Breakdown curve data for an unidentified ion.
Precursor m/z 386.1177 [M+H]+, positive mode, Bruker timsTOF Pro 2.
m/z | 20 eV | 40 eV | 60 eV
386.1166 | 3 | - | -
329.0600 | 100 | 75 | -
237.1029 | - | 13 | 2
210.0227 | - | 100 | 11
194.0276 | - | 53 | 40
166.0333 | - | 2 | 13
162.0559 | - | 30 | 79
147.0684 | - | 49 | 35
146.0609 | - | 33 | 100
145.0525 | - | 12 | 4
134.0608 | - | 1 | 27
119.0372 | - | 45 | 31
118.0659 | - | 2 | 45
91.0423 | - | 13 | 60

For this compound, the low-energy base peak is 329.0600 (C16H13N2O4S+) and the high-energy base peak is 146.0609 (C9H8NO+).
1. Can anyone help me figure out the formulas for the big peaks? 329.0600 C16H13N2O4S+, 210.0227 C9H8NO3S+, 194.0276 C9H8NO2S+, 166.0333 C8H8NOS+, 147.0684 C9H9NO+, 146.0609 C9H8NO+, 145.0525 C9H7NO+, 134.0608 C8H8NO+
2. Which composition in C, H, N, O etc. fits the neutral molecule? C19H19N3O4S
3. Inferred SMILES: O=C1CCc2cc(S(=O)(=O)Nc3cccc(C(=O)NC4CC4)c3)ccc2N1
